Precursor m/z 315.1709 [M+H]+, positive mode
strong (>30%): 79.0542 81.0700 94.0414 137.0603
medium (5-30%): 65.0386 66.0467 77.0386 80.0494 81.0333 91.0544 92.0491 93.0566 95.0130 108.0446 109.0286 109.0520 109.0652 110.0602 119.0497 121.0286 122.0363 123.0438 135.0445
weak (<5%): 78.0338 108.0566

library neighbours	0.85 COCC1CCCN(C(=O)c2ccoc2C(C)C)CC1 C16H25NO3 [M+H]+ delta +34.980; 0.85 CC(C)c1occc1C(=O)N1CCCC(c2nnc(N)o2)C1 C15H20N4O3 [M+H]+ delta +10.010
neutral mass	314.1630
formula	C18H22N2O3
groups	amide; pyridine; pyrrolidine; furan
smiles	CC(C)c1occc1C(=O)N1CCC(OCc2ccncc2)C1
instrument	Bruker timsTOF Pro 2
collision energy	60 eV
ccs	173.7
